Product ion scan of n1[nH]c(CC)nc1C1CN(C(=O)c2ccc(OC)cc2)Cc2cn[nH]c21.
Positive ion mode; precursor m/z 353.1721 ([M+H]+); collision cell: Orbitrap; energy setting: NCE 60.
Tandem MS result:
77.0384,5 = C6H5+; 79.0541,2 = C6H7+; 92.0255,4 = C6H4O+; 92.0493,2 = C6H6N+; 95.0490,13 = C6H7O+; 105.0445,4 = C6H5N2+; 125.0595,13; 135.0439,100 = C8H7O2+; 146.0596,4 = C9H8NO+; 175.0979,8 = C9H11N4+; 185.0822,2 = C10H9N4+; 202.1086,15 = C10H12N5+
